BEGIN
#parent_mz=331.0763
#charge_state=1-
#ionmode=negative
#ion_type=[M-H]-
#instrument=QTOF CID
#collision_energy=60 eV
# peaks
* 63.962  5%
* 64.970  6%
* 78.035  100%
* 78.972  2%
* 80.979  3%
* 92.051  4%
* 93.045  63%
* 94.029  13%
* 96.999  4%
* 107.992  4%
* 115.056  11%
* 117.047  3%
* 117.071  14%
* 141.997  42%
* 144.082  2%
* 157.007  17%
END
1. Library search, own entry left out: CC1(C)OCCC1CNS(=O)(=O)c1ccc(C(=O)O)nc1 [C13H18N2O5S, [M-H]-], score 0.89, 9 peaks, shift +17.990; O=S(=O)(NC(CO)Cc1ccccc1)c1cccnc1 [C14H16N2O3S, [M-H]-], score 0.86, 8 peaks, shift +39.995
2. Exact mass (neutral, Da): 332.0831
3. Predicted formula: C16H16N2O4S
4. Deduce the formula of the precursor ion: C16H15N2O4S-
5. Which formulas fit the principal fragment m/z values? 157.007 C5H5N2O2S-, 141.997 C5H4NO2S-, 78.035 C5H4N-
6. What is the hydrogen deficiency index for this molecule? 10
7. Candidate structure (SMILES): O=C(O)c1ccc(S(=O)(=O)NCC2CC2c2ccccc2)cn1
